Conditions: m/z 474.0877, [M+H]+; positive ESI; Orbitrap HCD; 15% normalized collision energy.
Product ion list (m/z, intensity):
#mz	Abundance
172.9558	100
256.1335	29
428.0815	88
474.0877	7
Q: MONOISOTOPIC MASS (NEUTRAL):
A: 473.0797
Q: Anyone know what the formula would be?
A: C24H21Cl2NO5
Q: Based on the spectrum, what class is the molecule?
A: Organic acids and derivatives > Carboxylic acids and derivatives > Amino acids, peptides, and analogues
Q: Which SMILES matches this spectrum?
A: COc1cccc(OC)c1-c1ccc(CC(NC(=O)c2c(Cl)cccc2Cl)C(=O)O)cc1
